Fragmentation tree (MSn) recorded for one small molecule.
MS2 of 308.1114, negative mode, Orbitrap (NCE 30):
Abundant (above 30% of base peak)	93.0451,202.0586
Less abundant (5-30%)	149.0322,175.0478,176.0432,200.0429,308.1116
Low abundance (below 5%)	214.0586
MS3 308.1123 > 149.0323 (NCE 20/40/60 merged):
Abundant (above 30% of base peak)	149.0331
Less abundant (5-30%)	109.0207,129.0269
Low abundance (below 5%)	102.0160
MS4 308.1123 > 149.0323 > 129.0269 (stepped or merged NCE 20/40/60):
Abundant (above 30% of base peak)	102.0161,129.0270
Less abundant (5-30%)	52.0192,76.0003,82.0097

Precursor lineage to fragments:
C14H13F3N5- -(C9H9N3)-> C5H4F3N2- -(FH)-> C5H3F2N2-
{"adduct": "[M-H]-", "formula": "C14H14F3N5", "smiles": "Cc1nc(NC2CN(c3ccccn3)C2)cc(C(F)(F)F)n1"}
